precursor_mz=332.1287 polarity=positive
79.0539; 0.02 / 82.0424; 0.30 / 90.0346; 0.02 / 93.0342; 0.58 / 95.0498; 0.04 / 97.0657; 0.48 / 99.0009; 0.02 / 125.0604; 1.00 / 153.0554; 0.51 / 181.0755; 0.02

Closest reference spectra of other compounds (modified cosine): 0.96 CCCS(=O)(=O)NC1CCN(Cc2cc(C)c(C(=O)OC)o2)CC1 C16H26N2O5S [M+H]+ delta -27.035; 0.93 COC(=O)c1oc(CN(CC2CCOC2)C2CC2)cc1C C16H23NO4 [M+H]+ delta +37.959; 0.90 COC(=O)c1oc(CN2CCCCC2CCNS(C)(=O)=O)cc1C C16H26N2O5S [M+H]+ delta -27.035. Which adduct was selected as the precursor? [M+H]+. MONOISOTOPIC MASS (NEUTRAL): 331.1202. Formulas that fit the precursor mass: C14H17N7OS (-0.3 ppm), C10H20ClF2N5O3 (-2.6 ppm), C13H21N3O5S (+3.7 ppm), C13H21F4NO2S (-4.5 ppm), C10H25N3O5S2 (-6.5 ppm); 59 CHNOPSFCl formulas within 10 ppm. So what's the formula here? C13H21N3O5S. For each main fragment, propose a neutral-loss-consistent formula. 153.0554 C8H9O3+; 125.0604 C7H9O2+; 97.0657 C6H9O+; 95.0498 C6H7O+; 93.0342 C6H5O+. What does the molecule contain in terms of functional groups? ester, methoxy, tertiary amine, sulfonamide, furan. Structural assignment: COC(=O)c1oc(CN2CCCN(S(N)(=O)=O)CC2)cc1C. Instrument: Bruker timsTOF Pro 2. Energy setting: 60 eV. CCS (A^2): 246.6.
